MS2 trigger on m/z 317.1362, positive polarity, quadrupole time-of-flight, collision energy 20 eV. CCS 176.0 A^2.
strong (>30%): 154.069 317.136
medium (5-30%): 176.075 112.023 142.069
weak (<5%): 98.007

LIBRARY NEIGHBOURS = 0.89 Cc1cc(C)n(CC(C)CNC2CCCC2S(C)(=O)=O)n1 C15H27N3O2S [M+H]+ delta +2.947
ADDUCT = [M+H]+
NEUTRAL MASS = 316.1279
CANDIDATE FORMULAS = C10H21FN2O8 (+2.3 ppm), C14H24N2O2S2 (+3.2 ppm), C11H20ClF3N4O (+3.6 ppm), C13H20N2O7 (+5.9 ppm), C9H22FN4O5P (-7.2 ppm); 51 CHNOPSFCl formulas within 10 ppm
FORMULA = C14H24N2O2S2
RDBE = 4
SMILES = CC1CCN(Cc2cnc(CC(C)C)s2)CCS1(=O)=O
